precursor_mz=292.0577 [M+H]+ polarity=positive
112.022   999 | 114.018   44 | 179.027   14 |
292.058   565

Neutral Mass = 291.0500
Candidate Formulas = C13H13N3OS2 (+1.4 ppm), C8H8F3N7S (-3.4 ppm), C12H9F4NO3 (-4.9 ppm), C8H19FNO3PS2 (-8.2 ppm), C9H10F5NO4 (-8.8 ppm); 54 CHNOPSFCl formulas within 10 ppm
Formula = C13H13N3OS2
Precursor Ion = C13H14N3OS2+
Groups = thiophene, thiazole, pyrimidine
Smiles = CCc1cc2c(=O)n(Cc3nc(C)cs3)cnc2s1
Instrument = Bruker timsTOF Pro 2
Collision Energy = 20 eV
Ccs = 166.0
